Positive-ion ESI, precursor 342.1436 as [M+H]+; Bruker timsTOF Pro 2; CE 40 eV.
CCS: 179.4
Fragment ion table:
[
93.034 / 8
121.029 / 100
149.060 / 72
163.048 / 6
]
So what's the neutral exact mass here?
341.1351
Fragment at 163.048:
C6H6F3N2+
Which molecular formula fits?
C16H18F3N3O2
Equivalents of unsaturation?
8
Structural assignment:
O(CC)c1ccc(C(=O)N(C)Cc2nccn2CC(F)(F)F)cc1
Name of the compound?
4-ethoxy-N-methyl-N-{[1-(2,2,2-trifluoroethyl)-1H-imidazol-2-yl]methyl}benzamide
